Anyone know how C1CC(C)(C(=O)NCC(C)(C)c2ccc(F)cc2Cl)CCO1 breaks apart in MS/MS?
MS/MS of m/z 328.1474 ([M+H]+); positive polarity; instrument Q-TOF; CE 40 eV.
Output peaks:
strong (>30%): 81.071 [C6H9+] 99.081 [C6H11O+] 143.006
medium (5-30%): 79.055 [C6H7+]
weak (<5%): 69.071 [C5H9+] 157.022 [C8H7ClF+]
